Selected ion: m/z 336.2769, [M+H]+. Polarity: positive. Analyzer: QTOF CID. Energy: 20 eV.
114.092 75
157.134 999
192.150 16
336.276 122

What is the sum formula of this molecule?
C18H33N5O
Rings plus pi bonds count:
5
Functional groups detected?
amide, tertiary amine, piperidine, imidazole
Canonical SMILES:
CN(CC)C(=O)CCN(C)CC1CCCN(C)C1c1cncn1C
